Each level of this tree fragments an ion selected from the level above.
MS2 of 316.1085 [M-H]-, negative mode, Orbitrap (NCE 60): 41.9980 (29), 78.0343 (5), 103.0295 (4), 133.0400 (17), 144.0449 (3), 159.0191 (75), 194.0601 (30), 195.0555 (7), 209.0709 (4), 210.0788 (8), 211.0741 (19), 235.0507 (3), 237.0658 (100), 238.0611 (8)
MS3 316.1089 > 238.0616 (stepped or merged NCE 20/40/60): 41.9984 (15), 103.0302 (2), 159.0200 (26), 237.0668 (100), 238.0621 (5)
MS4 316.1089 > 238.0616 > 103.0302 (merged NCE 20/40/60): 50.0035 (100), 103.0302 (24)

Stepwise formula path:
C19H14N3O2- -(C6H6)-> C13H8N3O2- -(C7H5NO2)-> C6H3N2-
Formula	C19H15N3O2
Smiles	O=C(Nc1ccc(NC(=O)c2cccnc2)cc1)c1ccccc1
